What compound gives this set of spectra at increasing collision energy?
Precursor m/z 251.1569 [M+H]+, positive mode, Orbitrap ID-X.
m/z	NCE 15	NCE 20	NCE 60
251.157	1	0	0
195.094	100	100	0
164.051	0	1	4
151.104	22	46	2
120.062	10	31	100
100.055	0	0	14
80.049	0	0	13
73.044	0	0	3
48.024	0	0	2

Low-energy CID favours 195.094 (C7H13F2N2O2+), whereas high-energy CID favours 120.062 (C5H8F2N+).
Exercise: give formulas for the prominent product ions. 195.094 C7H13F2N2O2+, 151.104 C6H13F2N2+, 120.062 C5H8F2N+, 100.055 C5H7FN+, 80.049 C5H6N+
Molecular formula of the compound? C11H20F2N2O2
Tentative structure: CNCC1CC(F)(F)CN1C(=O)OC(C)(C)C
